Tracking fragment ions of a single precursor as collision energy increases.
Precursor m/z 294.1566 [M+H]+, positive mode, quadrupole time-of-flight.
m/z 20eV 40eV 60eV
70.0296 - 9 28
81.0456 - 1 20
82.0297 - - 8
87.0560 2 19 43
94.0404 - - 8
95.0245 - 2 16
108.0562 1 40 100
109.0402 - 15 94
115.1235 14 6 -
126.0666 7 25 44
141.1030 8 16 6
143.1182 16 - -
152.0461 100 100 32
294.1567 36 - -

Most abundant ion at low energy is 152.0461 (C6H6N3O2+); at high energy it is 108.0562 (C5H6N3+).
FRAGMENTS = 152.0461 C6H6N3O2+; 143.1182 C7H15N2O+; 141.1030 C7H13N2O+; 126.0666 C5H8N3O+; 115.1235 C6H15N2+; 109.0402 C5H5N2O+; 108.0562 C5H6N3+; 95.0245 C4H3N2O+
FORMULA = C13H19N5O3
SMILES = COc1nccc(NC(=O)N2CCNC(=O)C2C(C)C)n1
